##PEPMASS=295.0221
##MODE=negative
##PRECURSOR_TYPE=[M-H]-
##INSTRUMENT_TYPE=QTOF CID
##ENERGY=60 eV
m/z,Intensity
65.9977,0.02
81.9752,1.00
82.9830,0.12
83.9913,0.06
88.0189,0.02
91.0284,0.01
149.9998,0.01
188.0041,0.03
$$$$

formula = C12H12N2O3S2
smiles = CCOC(=O)c1csc(CNC(=O)c2ccsc2)n1
